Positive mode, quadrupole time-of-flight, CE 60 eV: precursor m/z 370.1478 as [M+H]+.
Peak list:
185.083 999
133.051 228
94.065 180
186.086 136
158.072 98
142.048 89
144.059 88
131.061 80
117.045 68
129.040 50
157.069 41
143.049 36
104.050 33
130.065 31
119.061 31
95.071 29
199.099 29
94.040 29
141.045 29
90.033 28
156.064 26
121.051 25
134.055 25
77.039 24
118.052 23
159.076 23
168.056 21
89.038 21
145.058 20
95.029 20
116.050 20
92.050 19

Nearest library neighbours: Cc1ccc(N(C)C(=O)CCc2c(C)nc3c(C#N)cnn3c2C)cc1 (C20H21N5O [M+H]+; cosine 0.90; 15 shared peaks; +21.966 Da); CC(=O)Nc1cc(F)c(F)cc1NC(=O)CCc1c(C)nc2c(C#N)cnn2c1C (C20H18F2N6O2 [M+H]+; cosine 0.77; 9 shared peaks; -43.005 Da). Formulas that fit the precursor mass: C19H17F2N5O (+1.1 ppm), C12H23F4NO7 (-1.5 ppm), C15H23ClF3N3O2 (-7.0 ppm); 81 CHNOPSFCl formulas within 10 ppm. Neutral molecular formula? C19H17F2N5O. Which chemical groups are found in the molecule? amide; nitrile; benzene ring; pyrazole; pyrimidine; aryl fluoride. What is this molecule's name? 3-{3-cyano-5,7-dimethylpyrazolo[1,5-a]pyrimidin-6-yl}-N-(2,5-difluorophenyl)-N-methylpropanamide. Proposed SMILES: Cc1nc2c(C#N)cnn2c(C)c1CCC(=O)N(C)c1cc(F)ccc1F.
